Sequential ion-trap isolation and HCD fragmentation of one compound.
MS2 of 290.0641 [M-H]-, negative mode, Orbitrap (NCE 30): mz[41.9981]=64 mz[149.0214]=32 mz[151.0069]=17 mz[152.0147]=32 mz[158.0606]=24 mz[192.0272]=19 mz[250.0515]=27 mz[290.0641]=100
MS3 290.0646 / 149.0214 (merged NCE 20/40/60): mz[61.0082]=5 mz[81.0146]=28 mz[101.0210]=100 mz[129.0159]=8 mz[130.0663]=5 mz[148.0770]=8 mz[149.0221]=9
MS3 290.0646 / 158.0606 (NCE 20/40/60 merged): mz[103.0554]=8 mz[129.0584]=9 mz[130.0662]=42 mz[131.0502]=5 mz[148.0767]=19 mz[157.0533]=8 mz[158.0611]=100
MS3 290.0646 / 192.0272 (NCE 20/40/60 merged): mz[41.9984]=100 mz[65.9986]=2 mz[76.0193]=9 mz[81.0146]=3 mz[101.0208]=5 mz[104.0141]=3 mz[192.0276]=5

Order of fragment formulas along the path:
C12H11F3NO4-, minus C2H3F3O3 gives C10H8NO-
formula: C12H12F3NO4
smiles: Cc1occ(C(F)(F)F)c1C(=O)NCC1(C(=O)O)CC1
